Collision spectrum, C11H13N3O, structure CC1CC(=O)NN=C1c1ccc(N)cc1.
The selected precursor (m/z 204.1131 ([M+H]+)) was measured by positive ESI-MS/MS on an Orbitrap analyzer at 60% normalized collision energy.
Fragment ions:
INTENSE (above 30% of base peak): 44.013 [CH2NO+], 65.038, 92.049 [C6H6N+], 93.057 [C6H7N+], 94.065 [C6H8N+], 106.065, 111.055 [C5H7N2O+], 117.057 [C8H7N+], 118.065, 119.060 [C7H7N2+], 120.081, 130.065 [C9H8N+], 131.073 [C9H9N+], 132.081 [C9H10N+], 145.076 [C9H9N2+], 146.096 [C10H12N+], 159.092 [C10H11N2+], 188.082 [C10H10N3O+]
MODERATE (5-30%): 115.054 [C9H7+]
